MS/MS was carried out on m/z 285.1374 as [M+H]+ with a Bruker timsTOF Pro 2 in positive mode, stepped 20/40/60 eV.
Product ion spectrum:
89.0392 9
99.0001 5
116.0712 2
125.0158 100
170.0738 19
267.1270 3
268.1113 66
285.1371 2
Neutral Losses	H3N (ammonia) to 268.1113; H2O (water) to 267.1270
Formula	C14H21ClN2O2
Smiles	CCN(Cc1ccccc1Cl)C(=O)CC(CN)CO
